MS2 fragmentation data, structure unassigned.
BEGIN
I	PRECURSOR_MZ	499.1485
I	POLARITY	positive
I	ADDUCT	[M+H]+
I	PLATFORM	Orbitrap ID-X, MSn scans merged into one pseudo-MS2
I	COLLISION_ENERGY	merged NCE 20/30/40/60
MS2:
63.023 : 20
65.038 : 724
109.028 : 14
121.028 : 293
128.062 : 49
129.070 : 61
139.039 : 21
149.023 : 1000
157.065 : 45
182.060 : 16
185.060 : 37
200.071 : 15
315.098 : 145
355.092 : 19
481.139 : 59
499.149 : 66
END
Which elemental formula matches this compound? C28H22N2O7. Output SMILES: COc1cc(C=NNC(=O)COc2cccc3ccccc23)ccc1OC(=O)c1ccc2c(c1)OCO2.
